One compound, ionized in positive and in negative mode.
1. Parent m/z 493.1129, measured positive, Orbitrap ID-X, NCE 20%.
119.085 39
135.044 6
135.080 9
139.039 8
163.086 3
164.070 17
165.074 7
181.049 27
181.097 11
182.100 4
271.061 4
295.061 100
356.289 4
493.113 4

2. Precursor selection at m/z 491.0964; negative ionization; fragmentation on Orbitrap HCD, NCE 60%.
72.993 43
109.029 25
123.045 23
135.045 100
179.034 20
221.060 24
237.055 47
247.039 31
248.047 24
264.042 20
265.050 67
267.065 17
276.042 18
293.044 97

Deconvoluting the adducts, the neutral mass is 492.1056 from 493.1129 as [M+H]+; 492.1037 from 491.0964 as [M-H]-.
1. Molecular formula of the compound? C26H20O10
2. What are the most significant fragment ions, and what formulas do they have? from the [M+H]+ precursor, 295.061 C17H11O5+, 181.049 C9H9O4+, 135.044 C8H7O2+
3. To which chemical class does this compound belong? Phenylpropanoids and polyketides / 2-arylbenzofuran flavonoids
4. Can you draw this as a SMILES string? O=C(C=Cc1ccc(O)c2oc(-c3ccc(O)c(O)c3)cc12)OC(Cc1ccc(O)c(O)c1)C(=O)O
5. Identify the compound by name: Salvianolic acid C
6. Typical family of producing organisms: Lamiaceae
